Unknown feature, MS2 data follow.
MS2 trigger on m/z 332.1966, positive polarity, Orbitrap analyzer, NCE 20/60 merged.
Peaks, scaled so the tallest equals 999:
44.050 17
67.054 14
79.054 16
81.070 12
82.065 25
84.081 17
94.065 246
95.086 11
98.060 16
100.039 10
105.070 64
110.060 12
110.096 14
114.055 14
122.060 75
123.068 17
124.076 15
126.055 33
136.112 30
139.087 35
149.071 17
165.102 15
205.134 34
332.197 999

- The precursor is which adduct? [M+H]+
- Determine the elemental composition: C18H25N3O3
- Molecular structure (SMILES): CN1CC2(CC3CCC(C2)N3Cc2ccn(C)c(=O)c2)OCC1=O
